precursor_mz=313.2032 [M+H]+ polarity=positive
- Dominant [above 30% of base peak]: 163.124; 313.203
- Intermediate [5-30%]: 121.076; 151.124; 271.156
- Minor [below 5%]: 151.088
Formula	C18H24N4O
Fragments	271.156 C15H19N4O+; 163.124 C10H15N2+; 151.124 C9H15N2+; 151.088 C8H11N2O+; 121.076 C7H9N2+
Neutral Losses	C3H6 (propene) to 271.156
Smiles	CC(=O)Nc1cccc(NCc2ccc(N(C)C(C)C)nc2)c1
Name	N-{3-[({6-[methyl(propan-2-yl)amino]pyridin-3-yl}methyl)amino]phenyl}acetamide
Instrument	Bruker timsTOF Pro 2
Collision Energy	20 eV
Ccs	173.9
